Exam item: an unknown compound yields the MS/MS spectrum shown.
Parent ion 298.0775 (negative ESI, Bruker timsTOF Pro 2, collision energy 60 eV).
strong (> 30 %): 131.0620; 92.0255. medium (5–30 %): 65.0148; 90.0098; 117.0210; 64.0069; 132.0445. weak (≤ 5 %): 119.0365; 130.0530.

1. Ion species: [M-H]-
2. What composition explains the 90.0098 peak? C4N3-
3. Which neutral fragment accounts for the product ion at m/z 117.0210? C9H11NOS
4. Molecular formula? C14H13N5OS
5. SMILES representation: Cc1cccc(NC(=O)CSc2ncc(C#N)c(N)n2)c1
